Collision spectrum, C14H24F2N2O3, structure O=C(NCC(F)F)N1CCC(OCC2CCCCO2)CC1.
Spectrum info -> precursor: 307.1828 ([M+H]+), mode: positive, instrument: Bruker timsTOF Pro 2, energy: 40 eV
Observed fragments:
Ion m/z;height
84.0821;100
81.0712;43
110.0608;36
191.1001;29
137.0532;15
99.0815;14
79.0555;12
128.0716;6
67.0555;5
88.0206;4
82.0666;4
112.0769;4
108.0267;3
